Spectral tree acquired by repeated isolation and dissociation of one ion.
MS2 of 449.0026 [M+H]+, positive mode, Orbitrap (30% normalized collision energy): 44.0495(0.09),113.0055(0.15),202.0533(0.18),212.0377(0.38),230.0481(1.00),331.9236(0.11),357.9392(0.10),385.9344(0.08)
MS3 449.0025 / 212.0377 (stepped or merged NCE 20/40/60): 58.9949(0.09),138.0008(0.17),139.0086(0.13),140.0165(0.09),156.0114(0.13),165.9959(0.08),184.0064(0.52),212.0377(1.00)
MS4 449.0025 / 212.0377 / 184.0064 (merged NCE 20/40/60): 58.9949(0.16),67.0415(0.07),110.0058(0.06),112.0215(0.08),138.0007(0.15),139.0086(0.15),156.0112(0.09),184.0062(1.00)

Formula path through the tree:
C15H18IN2O4S+, minus C6H8INO gives C9H10NO3S+, minus C2H4 gives C7H6NO3S+
Q: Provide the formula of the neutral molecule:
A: C15H17IN2O4S
Q: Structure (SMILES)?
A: O=C1C(SCC(N)C(=O)OCC)CC(=O)N1c1ccc(I)cc1
